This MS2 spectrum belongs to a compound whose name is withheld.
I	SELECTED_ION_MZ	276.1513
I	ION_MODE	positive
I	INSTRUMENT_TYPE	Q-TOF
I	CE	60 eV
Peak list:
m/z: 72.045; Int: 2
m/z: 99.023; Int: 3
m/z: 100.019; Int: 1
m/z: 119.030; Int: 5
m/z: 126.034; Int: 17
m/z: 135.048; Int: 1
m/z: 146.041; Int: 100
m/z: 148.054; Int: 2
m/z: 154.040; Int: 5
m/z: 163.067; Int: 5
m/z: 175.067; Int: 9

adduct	[M+H]+
neutral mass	275.1434
precursor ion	C15H19FN3O+
fragments	175.067 C10H8FN2+; 163.067 C9H8FN2+; 146.041 C9H5FN+
formula	C15H18FN3O
rdbe	8
groups	amide; aniline nitrogen; benzene ring; pyridine; aryl fluoride
name	3-[(7-fluoroquinolin-2-yl)amino]-N-propylpropanamide
smiles	CCCNC(=O)CCNc1ccc2ccc(F)cc2n1
